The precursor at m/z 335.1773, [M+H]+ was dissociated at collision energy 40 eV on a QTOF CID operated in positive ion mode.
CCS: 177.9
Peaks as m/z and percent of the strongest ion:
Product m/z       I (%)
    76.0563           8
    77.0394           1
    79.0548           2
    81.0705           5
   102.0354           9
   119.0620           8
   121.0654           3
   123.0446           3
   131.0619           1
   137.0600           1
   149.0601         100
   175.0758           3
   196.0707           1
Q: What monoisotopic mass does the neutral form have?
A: 334.1693
Q: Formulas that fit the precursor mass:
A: C18H23FN2O3 (+2.3 ppm), C15H27ClF4O (+4.1 ppm), C13H24ClFN6O (+4.8 ppm); 40 CHNOPSFCl formulas within 10 ppm
Q: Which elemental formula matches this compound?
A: C18H23FN2O3
Q: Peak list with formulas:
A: 149.0601 C9H9O2+; 119.0620 C4H8FN2O+; 102.0354 C4H5FNO+; 81.0705 C6H9+; 76.0563 C3H7FN+
Q: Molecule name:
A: N-{[1-(2,3-dihydro-1,4-benzodioxin-6-yl)cyclopentyl]methyl}-3-fluoroazetidine-1-carboxamide
Q: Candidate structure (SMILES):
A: O=C(NCC1(c2ccc3c(c2)OCCO3)CCCC1)N1CC(F)C1
